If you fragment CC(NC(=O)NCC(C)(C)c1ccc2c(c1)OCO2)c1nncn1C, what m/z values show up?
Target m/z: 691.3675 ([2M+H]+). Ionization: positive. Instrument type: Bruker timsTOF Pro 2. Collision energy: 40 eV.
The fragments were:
[84.056,11]  [127.098,100]  [153.078,36]  [177.091,4]  [194.119,12]  [346.187,68]
